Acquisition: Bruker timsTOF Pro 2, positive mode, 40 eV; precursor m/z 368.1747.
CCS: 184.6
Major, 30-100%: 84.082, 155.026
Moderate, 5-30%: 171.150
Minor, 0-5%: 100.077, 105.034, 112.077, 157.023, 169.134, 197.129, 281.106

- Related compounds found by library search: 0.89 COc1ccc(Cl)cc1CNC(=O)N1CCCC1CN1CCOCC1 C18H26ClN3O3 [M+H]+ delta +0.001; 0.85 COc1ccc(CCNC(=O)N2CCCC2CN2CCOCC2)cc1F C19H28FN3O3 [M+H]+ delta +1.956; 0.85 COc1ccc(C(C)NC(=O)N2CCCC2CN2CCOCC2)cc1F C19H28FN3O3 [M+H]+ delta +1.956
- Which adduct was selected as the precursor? [M+H]+
- what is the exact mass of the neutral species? 367.1663
- Assigned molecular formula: C18H26ClN3O3
- What's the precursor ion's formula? C18H27ClN3O3+
- Structural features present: methoxy, tertiary amine, urea, benzene ring, morpholine, pyrrolidine, aryl chloride
- Assigned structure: COc1ccc(CNC(=O)N2CCCC2CN2CCOCC2)cc1Cl
